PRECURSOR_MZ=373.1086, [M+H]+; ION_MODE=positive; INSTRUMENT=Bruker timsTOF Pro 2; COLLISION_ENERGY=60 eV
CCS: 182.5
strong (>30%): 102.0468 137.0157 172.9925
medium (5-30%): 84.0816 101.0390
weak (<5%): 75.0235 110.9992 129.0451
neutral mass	372.1007
precursor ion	C17H23Cl2N2O3+
fragments	172.9925 C8H7Cl2+, 137.0157 C8H6Cl+, 102.0468 C8H6+, 101.0390 C8H5+, 84.0816 C5H10N+
diagnostic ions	84.0816 = tetrahydropyridinium (piperidine type)
formula	C17H22Cl2N2O3
rdbe	7
groups	carboxylic acid, amide, tertiary amine, benzene ring, piperidine, aryl chloride
smiles	C1CC(N(C)CC(=O)O)CCN1C(=O)C(C)c1c(Cl)cccc1Cl
